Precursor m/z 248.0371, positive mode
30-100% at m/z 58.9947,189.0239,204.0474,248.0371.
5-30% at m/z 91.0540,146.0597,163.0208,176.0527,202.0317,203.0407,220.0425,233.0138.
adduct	[M+H]+
candidate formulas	C7H16Cl2NO2P (+1.0 ppm), C12H9NO3S (-2.0 ppm), C10H3F2N5O (-3.0 ppm), C6H12Cl2FN3O2 (+3.1 ppm), C5H12ClFN3O3P (+3.8 ppm); 11 CHNOPSFCl formulas within 5 ppm
formula	C12H9NO3S
fragments	233.0138 C11H7NO3S+; 220.0425 C11H10NO2S+; 204.0474 C11H10NOS+; 202.0317 C11H8NOS+; 189.0239 C10H7NOS+; 176.0527 C10H10NS+; 91.0540 C7H7+
groups	carboxylic acid, benzene ring, thiazole
smiles	O=C(O)c1cnc(-c2ccc3c(c2)CCO3)s1
instrument	Orbitrap ID-X
collision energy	NCE 45%
